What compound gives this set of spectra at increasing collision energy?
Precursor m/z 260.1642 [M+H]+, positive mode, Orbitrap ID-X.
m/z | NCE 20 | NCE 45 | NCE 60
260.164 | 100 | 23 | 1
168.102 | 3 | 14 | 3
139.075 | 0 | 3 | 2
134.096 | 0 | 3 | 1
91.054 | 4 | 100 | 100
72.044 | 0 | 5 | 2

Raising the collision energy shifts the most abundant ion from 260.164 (C16H22NO2+) to 91.054 (C7H7+).
- Which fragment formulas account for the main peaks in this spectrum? 168.102 C9H14NO2+, 91.054 C7H7+
- Which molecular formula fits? C16H21NO2
- Which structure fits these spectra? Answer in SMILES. c1ccc(CN2CC3CCC(C2)C32OCCO2)cc1
